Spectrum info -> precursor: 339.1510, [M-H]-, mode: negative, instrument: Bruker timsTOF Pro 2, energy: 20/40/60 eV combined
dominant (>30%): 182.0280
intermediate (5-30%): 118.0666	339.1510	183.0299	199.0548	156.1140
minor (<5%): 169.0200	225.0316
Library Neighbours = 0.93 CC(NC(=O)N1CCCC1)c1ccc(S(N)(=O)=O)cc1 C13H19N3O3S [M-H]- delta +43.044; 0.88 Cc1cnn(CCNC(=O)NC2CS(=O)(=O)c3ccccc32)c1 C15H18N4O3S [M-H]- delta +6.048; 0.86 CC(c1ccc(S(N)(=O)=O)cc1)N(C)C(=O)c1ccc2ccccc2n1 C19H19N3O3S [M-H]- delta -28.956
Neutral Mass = 340.1569
Formula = C15H24N4O3S
Fragments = 199.0548 C8H11N2O2S-; 182.0280 C8H8NO2S-; 156.1140 C7H14N3O-; 118.0666 C8H8N-
Smiles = O=C(NCCc1ccc(S(N)(=O)=O)cc1)NC1CCCN(C)C1
Name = 3-(1-methylpiperidin-3-yl)-1-[2-(4-sulfamoylphenyl)ethyl]urea
